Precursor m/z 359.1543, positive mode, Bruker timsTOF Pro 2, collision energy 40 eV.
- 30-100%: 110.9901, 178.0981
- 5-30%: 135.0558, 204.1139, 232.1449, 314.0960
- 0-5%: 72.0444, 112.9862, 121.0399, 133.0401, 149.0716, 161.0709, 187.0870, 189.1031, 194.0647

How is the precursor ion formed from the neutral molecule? [M+H]+
Formula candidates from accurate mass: C18H22N4O2S (+1.9 ppm), C17H27ClN2O2S (-3.2 ppm), C13H20F2N8S (-8.2 ppm), C18H27FO2S2 (+9.4 ppm); 78 CHNOPSFCl formulas within 10 ppm
Which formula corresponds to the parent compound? C18H22N4O2S
Product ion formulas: 232.1449 C13H18N3O+, 178.0981 C9H12N3O+, 110.9901 C5H3OS+
Identify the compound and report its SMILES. CN(C)C(=O)c1ccc(N2CCC(NC(=O)c3cccs3)CC2)nc1
Chemical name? N,N-dimethyl-6-[4-(thiophene-2-amido)piperidin-1-yl]pyridine-3-carboxamide
